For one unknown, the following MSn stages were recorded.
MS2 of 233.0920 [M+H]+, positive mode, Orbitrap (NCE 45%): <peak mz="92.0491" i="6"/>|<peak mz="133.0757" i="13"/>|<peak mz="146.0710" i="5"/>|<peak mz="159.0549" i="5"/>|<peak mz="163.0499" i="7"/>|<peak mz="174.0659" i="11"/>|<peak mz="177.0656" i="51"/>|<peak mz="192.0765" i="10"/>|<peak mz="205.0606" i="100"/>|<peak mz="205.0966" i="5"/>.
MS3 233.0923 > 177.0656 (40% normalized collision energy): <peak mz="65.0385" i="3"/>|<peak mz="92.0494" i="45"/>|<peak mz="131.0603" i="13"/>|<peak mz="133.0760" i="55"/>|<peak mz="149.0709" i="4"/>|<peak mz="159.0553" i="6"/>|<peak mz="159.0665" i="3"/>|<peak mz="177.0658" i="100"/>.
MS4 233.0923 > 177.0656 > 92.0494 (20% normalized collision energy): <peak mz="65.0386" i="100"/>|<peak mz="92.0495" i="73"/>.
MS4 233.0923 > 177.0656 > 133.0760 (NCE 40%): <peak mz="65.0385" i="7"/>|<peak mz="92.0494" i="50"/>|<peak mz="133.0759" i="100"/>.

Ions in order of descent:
C12H13N2O3+ -(C3H4O)-> C9H9N2O2+ -(CO2)-> C8H9N2+
Formula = C12H12N2O3
Smiles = CCn1c(=O)c(C)nc2cc(C(=O)O)ccc21
